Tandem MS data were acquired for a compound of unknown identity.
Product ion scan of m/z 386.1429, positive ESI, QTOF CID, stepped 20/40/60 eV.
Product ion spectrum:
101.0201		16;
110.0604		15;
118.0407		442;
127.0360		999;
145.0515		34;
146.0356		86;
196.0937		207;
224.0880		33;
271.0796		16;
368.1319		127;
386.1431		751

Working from [M+H]+: M = 386.1429 - 1.0073 = 385.1356 Da.
Mass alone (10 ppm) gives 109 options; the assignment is C19H17F2N5O2, error +1.5 ppm, RDBE 13.
Which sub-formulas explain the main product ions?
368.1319 C19H16F2N5O+, loss of water (H2O)
224.0880 C12H12F2NO+, loss of C7H6N4O
196.0937 C11H12F2N+, loss of C8H6N4O2
127.0360 C7H5F2+, loss of C12H13N5O2
Fragment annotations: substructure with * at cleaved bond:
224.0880 *C1CCCN(Cc2ccc(F)cc2F)C1=O
127.0360 *Cc1ccc(F)cc1F
So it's O=C(NC1CCCN(Cc2ccc(F)cc2F)C1=O)c1ccc2nc[nH]c2n1, which fits C19H17F2N5O2.
